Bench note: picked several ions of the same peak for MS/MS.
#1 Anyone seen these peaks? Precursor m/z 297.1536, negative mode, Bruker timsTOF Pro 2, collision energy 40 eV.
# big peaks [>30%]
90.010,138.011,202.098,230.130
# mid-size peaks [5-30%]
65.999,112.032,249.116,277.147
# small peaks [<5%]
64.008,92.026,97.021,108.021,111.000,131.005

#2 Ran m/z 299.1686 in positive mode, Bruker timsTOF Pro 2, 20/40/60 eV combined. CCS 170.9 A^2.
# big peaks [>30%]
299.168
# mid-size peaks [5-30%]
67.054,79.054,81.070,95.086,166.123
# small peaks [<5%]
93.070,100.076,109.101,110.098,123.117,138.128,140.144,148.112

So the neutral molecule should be 298.1609 from 297.1536 as [M-H]-, 298.1613 from 299.1686 as [M+H]+.
Formula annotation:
C14H20F2N4O
What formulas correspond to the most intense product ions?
from the [M+H]+ precursor, 166.123 C10H16NO+; 95.086 C7H11+; 81.070 C6H9+; 79.054 C6H7+; 67.054 C5H7+
Enter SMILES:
CC1CCN(C(=O)Nc2cnn(C(F)F)c2)CC12CCC2
